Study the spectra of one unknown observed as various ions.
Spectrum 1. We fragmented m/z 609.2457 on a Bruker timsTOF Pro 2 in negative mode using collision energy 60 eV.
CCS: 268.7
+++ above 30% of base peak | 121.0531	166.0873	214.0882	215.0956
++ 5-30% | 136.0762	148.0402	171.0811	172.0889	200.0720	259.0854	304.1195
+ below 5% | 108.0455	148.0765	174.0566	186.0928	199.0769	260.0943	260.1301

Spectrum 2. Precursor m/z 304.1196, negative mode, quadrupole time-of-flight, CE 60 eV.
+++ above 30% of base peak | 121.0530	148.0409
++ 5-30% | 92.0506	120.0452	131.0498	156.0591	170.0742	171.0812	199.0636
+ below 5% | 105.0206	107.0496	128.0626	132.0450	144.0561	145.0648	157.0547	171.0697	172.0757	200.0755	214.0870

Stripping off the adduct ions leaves 305.1265 from 609.2457 as [2M-H]-, 305.1269 from 304.1196 as [M-H]-.
{"formula": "C16H19NO5", "fragments": "from the [2M-H]- precursor, 215.0956 C13H13NO2-, 214.0882 C13H12NO2-, 200.0720 C12H10NO2-, 166.0873 C9H12NO2-, 121.0531 C7H7NO-", "smiles": "Cc1cc(NC(=O)C23CC(C(=O)O)(C2)C3)ccc1OCCO"}
